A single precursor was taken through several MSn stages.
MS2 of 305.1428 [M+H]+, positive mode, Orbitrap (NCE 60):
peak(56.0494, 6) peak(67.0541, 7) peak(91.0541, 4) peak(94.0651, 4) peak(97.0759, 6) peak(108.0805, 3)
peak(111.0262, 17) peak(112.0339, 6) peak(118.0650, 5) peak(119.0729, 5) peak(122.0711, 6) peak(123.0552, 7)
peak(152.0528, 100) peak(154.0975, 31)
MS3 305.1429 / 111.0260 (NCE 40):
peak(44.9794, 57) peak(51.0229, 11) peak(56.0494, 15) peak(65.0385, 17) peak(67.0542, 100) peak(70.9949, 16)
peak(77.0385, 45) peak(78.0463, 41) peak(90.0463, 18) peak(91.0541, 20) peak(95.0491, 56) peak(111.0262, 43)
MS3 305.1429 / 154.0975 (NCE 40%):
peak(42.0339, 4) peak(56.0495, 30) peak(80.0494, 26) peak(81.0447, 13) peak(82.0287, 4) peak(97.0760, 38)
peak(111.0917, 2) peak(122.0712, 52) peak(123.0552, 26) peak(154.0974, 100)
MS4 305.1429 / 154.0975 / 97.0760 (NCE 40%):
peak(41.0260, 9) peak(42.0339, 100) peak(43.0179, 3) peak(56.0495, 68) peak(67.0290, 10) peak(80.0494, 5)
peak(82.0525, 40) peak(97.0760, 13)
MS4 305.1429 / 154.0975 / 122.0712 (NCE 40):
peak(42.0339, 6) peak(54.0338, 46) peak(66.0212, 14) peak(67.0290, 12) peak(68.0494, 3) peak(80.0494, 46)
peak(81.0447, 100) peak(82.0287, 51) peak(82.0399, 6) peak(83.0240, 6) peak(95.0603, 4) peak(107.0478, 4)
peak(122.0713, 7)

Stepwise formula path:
C15H21N4OS+, minus C8H9NS gives C7H12N3O+, minus C2H3NO gives C5H9N2+
C15H21N4OS+, minus C8H9NS gives C7H12N3O+, minus CH4O gives C6H8N3+
FORMULA	C15H20N4OS
SMILES	COc1nc(C)cc(N(C)Cc2nc3c(s2)CCCC3)n1
